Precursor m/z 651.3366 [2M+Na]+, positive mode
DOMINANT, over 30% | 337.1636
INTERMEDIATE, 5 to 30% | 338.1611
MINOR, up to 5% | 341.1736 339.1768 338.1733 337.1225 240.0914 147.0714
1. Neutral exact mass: 314.1743
2. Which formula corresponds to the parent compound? C17H22N4O2
3. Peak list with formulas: 337.1636 C17H22N4NaO2+
4. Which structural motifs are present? amide, benzene ring, piperidine, pyrazole
5. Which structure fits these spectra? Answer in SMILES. c12cn[nH]c1cccc2C(=O)N1CCC(C(=O)NCCC)CC1
6. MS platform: Bruker timsTOF Pro 2
7. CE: 20/40/60 eV combined
8. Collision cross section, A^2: 251.6
